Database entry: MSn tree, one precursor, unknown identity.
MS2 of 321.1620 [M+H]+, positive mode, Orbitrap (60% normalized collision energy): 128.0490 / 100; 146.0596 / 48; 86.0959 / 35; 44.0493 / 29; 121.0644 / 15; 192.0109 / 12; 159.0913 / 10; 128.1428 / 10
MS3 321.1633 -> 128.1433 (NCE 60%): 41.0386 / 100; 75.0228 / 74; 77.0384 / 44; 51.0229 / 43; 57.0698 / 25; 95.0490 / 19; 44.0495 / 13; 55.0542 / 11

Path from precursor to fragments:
C17H25N2O2S+ -(C9H7NO2S)-> C8H18N+
Question: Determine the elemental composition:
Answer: C17H24N2O2S
Question: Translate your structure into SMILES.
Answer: C(CCC)N(CCCC)S(=O)(=O)c1cccc2cccnc12
Question: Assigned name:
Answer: N,N-dibutyl-8-quinolinesulfonamide
